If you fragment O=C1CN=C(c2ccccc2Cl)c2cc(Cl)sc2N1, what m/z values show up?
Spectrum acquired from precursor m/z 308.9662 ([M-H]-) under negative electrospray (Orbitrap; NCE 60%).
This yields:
MZ	rel. int.	label
41.9980	70	CNO-
105.9753	33	C5NS-
209.0163	66	C12H5N2S-
216.9747	100	C11H4ClNS-
